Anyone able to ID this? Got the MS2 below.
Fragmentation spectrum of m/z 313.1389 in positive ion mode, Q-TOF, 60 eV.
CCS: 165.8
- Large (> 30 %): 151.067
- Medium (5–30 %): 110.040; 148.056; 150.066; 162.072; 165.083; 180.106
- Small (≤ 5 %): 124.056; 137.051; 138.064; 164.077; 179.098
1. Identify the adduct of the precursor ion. [M+H]+
2. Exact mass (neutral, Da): 312.1308
3. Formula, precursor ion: C15H22FN2O2S+
4. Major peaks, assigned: 179.098 C10H12FN2+; 165.083 C9H10FN2+; 162.072 C10H9FN+; 151.067 C8H8FN2+; 148.056 C9H7FN+; 137.051 C7H6FN2+; 110.040 C6H5FN+
5. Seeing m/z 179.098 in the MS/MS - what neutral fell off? C5H10O2S
6. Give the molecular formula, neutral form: C15H21FN2O2S
7. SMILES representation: CN1CCCN(CC2CCS(=O)(=O)C2)c2cc(F)ccc21
